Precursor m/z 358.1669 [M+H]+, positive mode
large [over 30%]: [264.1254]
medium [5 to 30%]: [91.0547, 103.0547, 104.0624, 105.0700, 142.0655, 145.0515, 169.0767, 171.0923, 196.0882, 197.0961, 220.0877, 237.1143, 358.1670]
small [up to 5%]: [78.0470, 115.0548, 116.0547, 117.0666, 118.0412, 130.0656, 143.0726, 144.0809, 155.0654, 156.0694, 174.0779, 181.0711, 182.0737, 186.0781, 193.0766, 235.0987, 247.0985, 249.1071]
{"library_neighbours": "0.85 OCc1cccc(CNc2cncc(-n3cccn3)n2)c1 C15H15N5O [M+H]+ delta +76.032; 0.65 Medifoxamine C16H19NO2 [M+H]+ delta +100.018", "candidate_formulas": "C21H19N5O (+1.9 ppm), C18H23N5OS (-7.6 ppm), C12H22F3N5O4 (-7.7 ppm); 53 CHNOPSFCl formulas within 10 ppm", "formula": "C21H19N5O", "fragments": "264.1254 C15H14N5+; 197.0961 C14H13O+; 169.0767 C11H9N2+; 104.0624 C8H8+; 91.0547 C7H7+", "diagnostic_ions": "91.0547 = benzyl/tropylium", "smiles": "c1c(CNc2cncc(-n3cccn3)n2)cccc1COc1ccccc1", "instrument": "Bruker timsTOF Pro 2", "collision_energy": "20/40/60 eV combined", "ccs": "181.3"}
